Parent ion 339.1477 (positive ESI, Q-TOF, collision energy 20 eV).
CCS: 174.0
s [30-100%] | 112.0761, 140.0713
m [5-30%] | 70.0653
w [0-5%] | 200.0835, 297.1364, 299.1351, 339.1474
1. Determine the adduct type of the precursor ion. [M+H]+
2. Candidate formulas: C12H20F2N4O5 (+0.7 ppm), C17H23ClN2O3 (+2.1 ppm), C17H23ClF4 (-6.0 ppm), C11H22N4O8 (-9.9 ppm); 55 CHNOPSFCl formulas within 10 ppm
3. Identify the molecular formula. C17H23ClN2O3
4. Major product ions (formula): 297.1364 C15H22ClN2O2+; 140.0713 C7H10NO2+; 112.0761 C6H10NO+; 70.0653 C4H8N+
5. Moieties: amide; benzene ring; pyrrolidine; aryl chloride
6. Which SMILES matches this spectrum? CCOc1ccc(Cl)cc1CCNC(=O)C1CCCN1C(C)=O
